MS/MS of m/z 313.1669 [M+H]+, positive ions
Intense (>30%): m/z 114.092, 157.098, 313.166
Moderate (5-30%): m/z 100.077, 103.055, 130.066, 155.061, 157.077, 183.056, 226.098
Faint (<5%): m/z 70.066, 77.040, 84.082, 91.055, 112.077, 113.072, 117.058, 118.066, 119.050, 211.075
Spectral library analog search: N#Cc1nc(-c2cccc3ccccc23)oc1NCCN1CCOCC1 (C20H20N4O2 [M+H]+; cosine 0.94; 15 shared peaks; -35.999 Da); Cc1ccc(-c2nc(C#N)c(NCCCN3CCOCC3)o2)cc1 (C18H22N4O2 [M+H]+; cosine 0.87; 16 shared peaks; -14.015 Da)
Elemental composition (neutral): C17H20N4O2
The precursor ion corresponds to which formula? C17H21N4O2+
Fragment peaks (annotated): 157.077 C10H9N2+; 155.061 C10H7N2+; 114.092 C6H12NO+
Neutral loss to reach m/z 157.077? C7H12N2O2
SMILES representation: c1cc(C)ccc1-c1nc(C#N)c(NCCN2CCOCC2)o1
MS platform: Bruker timsTOF Pro 2
CE: 20/40/60 eV combined
CCS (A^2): 179.8
